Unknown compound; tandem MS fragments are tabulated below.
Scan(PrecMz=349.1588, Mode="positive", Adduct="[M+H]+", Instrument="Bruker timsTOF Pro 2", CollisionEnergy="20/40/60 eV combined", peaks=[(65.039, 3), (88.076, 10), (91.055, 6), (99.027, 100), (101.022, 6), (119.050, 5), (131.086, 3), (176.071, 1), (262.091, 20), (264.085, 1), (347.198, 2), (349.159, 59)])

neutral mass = 348.1508
precursor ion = C18H25N2O3S+
fragments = 262.091 C14H16NO2S+; 99.027 C5H7S+; 88.076 C4H10NO+
neutral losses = C4H9NO (morpholine) to 262.091
diagnostic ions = 91.055 = benzyl/tropylium
formula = C18H24N2O3S
rdbe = 8
groups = amide, tertiary amine, thioether, benzene ring, morpholine
smiles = O=C(NCC1(N2CCOCC2)CCSC1)C1Cc2ccccc2O1
name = N-{[3-(morpholin-4-yl)thiolan-3-yl]methyl}-2,3-dihydro-1-benzofuran-2-carboxamide
